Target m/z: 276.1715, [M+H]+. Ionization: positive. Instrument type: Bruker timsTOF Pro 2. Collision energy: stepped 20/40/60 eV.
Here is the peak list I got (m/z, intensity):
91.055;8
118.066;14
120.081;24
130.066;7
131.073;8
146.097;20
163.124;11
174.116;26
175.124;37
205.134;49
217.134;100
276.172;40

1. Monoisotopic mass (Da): 275.1634
2. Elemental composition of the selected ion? C15H22N3O2+
3. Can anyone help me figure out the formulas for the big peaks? 217.134 C13H17N2O+, 205.134 C12H17N2O+, 175.124 C11H15N2+, 174.116 C11H14N2+, 120.081 C8H10N+
4. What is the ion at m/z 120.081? C8H10N+
5. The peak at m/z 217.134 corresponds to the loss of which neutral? C2H5NO
6. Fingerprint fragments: 91.055 = benzyl/tropylium
7. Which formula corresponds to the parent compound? C15H21N3O2
8. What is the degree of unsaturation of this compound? 7
9. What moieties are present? amide, aniline nitrogen, benzene ring, piperazine
10. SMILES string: CC(=O)NCc1ccccc1N1CCN(C(C)=O)CC1
